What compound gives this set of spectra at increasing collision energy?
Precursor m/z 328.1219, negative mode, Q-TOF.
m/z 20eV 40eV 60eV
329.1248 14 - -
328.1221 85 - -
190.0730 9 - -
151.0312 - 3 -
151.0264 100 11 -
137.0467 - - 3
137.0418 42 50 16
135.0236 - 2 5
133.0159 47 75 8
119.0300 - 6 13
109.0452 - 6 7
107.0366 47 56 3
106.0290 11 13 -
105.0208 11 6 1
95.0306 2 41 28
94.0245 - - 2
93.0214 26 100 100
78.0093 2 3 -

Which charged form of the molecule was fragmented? [M-H]-
Q: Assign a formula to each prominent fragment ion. 137.0418 C8H6FO-; 133.0159 C5HN4O-; 119.0300 C8H4F-; 107.0366 C4H3N4-; 106.0290 C6H4NO-; 105.0208 C4HN4-; 95.0306 C6H4F-
Give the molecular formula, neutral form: C16H16FN5O2
Canonical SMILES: CC1CN(C(=O)Cn2cnc(C#N)n2)CC(c2ccc(F)cc2)O1
